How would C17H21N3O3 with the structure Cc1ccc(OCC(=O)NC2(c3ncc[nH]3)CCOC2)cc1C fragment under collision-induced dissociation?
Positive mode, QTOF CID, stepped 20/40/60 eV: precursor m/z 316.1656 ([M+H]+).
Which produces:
| m/z | rel. int. | ion |
|---|---|---|
| 316.167 | 100 | C17H22N3O3+ |
| 137.072 | 97 | C7H9N2O+ |
| 135.081 | 11 | C9H11O+ |
| 109.077 | 43 | C6H9N2+ |
| 109.041 | 8 | C5H5N2O+ |
| 108.068 | 9 | C6H8N2+ |
| 107.061 | 9 | C6H7N2+ |
| 105.071 | 11 | C8H9+ |
Ion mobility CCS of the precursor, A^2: 173.6
